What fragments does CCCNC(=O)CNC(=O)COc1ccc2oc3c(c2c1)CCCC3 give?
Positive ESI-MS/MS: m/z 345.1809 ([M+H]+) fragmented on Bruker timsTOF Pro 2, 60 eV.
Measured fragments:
201.092	166
173.097	152
171.081	999
160.052	49
145.065	45
143.086	36
143.050	273
141.070	35
131.050	37
128.063	300
127.055	56
115.055	195
91.055	106
